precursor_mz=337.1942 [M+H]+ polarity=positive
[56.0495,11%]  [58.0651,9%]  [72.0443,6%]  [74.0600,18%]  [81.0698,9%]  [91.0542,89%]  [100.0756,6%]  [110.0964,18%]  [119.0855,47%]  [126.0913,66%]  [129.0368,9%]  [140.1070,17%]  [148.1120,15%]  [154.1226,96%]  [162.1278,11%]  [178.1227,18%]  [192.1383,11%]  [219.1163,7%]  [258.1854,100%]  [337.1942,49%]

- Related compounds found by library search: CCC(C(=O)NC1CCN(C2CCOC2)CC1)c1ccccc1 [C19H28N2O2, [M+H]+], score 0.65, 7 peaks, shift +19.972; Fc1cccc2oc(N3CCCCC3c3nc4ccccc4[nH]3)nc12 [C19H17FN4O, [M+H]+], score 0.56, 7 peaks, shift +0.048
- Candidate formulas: C17H30ClFO3 (+0.5 ppm), C18H28N2O2S (-0.7 ppm), C16H30FO4P (+1.0 ppm), C18H25F5 (-2.1 ppm), C15H29FN2O3S (-4.1 ppm); 15 CHNOPSFCl formulas within 5 ppm
- Which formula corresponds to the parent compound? C18H28N2O2S
- Which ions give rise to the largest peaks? 258.1854 C17H24NO+; 154.1226 C9H16NO+; 126.0913 C7H12NO+; 119.0855 C9H11+; 91.0542 C7H7+
- Which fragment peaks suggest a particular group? 91.0542 = benzyl/tropylium
- What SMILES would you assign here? CN=S1(=O)CCC2(CC1)CN(CC(C)c1ccccc1)CCO2
- Instrument: Orbitrap ID-X
- Which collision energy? NCE 30
